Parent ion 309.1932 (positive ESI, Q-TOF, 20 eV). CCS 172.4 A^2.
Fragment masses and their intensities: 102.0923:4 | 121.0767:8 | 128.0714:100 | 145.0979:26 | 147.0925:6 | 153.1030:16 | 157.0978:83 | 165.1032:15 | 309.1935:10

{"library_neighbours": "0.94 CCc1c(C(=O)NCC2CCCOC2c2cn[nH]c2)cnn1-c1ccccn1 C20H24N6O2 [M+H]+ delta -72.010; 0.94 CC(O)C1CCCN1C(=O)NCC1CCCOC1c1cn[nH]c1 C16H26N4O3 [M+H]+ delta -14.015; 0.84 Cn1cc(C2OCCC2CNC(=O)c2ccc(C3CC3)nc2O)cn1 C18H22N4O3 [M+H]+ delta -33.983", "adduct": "[M+H]+", "candidate_formulas": "C15H24N4O3 (+3.5 ppm), C15H32O2S2 (+5.0 ppm), C12H28N4O3S (-7.4 ppm), C10H22F2N8O (-8.2 ppm); 15 CHNOPSFCl formulas within 10 ppm", "formula": "C15H24N4O3", "fragments": "165.1032 C9H13N2O+, 157.0978 C7H13N2O2+, 153.1030 C8H13N2O+, 147.0925 C9H11N2+, 145.0979 C6H13N2O2+, 128.0714 C6H10NO2+, 121.0767 C7H9N2+, 102.0923 C5H12NO+", "smiles": "O=C(NCC1CCCOC1c1cn[nH]c1)N1CCCC1CO"}
